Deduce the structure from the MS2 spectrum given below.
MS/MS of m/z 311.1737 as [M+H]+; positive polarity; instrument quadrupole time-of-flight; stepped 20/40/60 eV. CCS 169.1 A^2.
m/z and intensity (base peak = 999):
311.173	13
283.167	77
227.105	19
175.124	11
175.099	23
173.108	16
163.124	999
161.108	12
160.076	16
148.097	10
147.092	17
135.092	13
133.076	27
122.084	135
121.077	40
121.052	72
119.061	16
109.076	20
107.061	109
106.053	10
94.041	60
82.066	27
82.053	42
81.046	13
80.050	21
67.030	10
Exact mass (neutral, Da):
310.1654
Precursor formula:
C15H19N8+
Main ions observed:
163.124 C10H15N2+, 122.084 C7H10N2+, 121.077 C7H9N2+, 107.061 C6H7N2+, 82.053 C4H6N2+
m/z 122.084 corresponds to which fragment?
C7H10N2+
Identify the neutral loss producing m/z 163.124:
C5H4N6
Assigned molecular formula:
C15H18N8
Unsaturation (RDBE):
11
Groups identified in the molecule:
aniline nitrogen, imidazole
Proposed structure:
CC1(C)CN(c2nccn3nnnc23)C1c1nccn1C1CC1
